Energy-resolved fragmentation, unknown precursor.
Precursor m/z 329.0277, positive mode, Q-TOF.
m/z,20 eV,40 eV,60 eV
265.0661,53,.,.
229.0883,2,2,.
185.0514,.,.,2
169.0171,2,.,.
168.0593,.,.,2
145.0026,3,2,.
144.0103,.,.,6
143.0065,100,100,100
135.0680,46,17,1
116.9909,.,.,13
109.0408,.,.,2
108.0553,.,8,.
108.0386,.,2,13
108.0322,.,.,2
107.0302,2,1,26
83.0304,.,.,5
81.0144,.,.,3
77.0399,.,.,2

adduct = [M+H]+
formula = C12H10ClFN4O2S
smiles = Cn1cc(C#N)c(NS(=O)(=O)Cc2ccc(Cl)c(F)c2)n1
name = 1-(4-chloro-3-fluorophenyl)-N-(4-cyano-1-methyl-1H-pyrazol-3-yl)methanesulfonamide
